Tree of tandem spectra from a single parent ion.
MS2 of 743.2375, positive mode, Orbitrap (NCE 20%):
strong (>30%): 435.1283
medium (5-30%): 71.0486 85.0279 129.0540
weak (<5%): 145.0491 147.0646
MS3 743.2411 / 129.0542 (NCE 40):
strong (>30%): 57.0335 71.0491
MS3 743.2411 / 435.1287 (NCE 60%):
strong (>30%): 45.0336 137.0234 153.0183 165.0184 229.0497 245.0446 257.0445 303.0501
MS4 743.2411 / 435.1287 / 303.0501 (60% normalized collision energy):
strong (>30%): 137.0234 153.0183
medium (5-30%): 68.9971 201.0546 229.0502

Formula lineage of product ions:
C33H43O19+, minus C27H34O16 gives C6H9O3+
C33H43O19+, minus C12H20O9 gives C21H23O10+, minus C6H12O3 gives C15H11O7+
adduct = [M+H]+
formula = C33H42O19
class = Phenylpropanoids and polyketides > Flavonoids > Flavonoid glycosides
smiles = C(CO)Oc1cc(-c2oc3cc(OCCO)cc(O)c3c(=O)c2OC2OC(COC3OC(C)C(O)C(O)C3O)C(O)C(O)C2O)ccc1OCCO
name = Troxerutin
